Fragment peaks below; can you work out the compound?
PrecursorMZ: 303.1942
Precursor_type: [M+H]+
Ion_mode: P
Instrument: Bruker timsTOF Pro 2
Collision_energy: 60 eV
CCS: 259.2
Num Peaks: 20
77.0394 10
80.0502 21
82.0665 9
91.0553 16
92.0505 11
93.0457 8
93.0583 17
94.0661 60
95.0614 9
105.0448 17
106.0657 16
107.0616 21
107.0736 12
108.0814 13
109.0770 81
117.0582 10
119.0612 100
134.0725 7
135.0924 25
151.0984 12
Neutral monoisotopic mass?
302.1855
Which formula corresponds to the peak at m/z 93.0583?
C6H7N+
Neutral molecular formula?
C15H22N6O
From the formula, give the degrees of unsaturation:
8
Functional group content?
alcohol, aniline nitrogen, pyrazole, pyrimidine
What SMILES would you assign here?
CC(O)CNc1cc(N2CCCc3c(cnn3C)C2)ncn1
